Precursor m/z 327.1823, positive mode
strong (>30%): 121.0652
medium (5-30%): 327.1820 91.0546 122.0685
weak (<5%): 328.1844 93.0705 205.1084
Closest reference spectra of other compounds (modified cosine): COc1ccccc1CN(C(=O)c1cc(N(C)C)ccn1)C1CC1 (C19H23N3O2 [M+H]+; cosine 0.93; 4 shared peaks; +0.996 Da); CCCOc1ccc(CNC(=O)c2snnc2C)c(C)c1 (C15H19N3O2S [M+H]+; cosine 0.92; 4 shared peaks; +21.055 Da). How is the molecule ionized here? [M+H]+. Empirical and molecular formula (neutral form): C18H22N4O2. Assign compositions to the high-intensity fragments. 121.0652 C8H9O+; 91.0546 C7H7+. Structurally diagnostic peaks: 91.0546 = benzyl/tropylium. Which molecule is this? N-[(2-methoxyphenyl)methyl]-N-methyl-6-(pyrrolidin-1-yl)pyridazine-3-carboxamide. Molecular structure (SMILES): COc1ccccc1CN(C)C(=O)c1ccc(N2CCCC2)nn1. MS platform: Bruker timsTOF Pro 2. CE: 20 eV. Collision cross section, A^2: 179.6.
